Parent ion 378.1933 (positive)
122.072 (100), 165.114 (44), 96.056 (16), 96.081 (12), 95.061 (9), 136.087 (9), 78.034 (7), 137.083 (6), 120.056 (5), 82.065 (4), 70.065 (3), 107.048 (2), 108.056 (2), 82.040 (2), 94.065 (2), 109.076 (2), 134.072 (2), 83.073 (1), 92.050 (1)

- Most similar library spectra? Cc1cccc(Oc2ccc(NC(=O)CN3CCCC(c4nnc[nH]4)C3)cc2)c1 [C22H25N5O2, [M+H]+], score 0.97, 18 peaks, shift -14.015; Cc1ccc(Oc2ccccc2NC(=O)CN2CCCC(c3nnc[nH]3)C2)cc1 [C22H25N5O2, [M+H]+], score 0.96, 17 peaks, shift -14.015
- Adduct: [M+H]+
- Neutral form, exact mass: 377.1852
- What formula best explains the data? C21H23N5O2
- Major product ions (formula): 165.114 C8H13N4+, 122.072 C6H8N3+, 96.056 C4H6N3+
- Predicted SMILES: c1ccccc1Oc1ccccc1NC(=O)CN1CCCC(c2nnc[nH]2)C1
- Name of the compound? N-(2-phenoxyphenyl)-2-[3-(4H-1,2,4-triazol-3-yl)piperidin-1-yl]acetamide
- MS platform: Bruker timsTOF Pro 2
- Which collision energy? 60 eV
- Collision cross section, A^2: 195.3
